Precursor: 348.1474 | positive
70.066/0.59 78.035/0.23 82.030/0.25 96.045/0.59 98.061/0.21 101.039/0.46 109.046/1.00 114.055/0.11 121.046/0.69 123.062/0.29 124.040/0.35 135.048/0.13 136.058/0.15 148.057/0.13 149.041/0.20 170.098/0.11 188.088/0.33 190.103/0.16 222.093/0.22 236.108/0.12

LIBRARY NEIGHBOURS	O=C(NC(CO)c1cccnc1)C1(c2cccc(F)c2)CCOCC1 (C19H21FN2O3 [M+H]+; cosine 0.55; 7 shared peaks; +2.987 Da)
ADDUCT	[M+H]+
FORMULA	C16H18FN5O3
PRECURSOR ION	C16H19FN5O3+
DIAGNOSTIC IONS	109.046 = fluorobenzyl, 70.066 = pyrrolinium (proline/pyrrolidine immonium)
SMILES	Cc1nnnn1C(Cc1ccc(F)cc1)C(=O)N1CCC(C(=O)O)C1
INSTRUMENT	Bruker timsTOF Pro 2
COLLISION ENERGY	60 eV
CCS	178.8
